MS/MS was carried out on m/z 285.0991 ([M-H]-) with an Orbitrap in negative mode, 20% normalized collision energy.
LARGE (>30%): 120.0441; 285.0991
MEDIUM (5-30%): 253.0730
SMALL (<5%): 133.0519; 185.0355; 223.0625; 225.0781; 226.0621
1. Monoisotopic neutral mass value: 286.1066
2. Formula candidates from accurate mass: C10H19FO8 (-0.1 ppm), C14H14N4O3 (-0.7 ppm), C13H22Cl2F2 (-1.0 ppm), C9H14F4N4O2 (+3.8 ppm); 18 CHNOPSFCl formulas within 5 ppm
3. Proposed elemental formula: C14H14N4O3
4. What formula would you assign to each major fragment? 253.0730 C13H9N4O2-; 133.0519 C6H5N4-; 120.0441 C5H4N4-
5. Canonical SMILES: COc1cc2c(cc1CNc1n[nH]c(C)c1C#N)OCO2
